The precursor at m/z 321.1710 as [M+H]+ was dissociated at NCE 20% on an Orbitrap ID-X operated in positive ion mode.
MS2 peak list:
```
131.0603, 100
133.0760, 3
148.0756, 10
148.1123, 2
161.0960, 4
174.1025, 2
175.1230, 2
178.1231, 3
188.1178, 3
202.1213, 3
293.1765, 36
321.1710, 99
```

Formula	C19H20N4O
Smiles	O=C1CN(Cc2cn3ccccc3n2)CCN1Cc1ccccc1
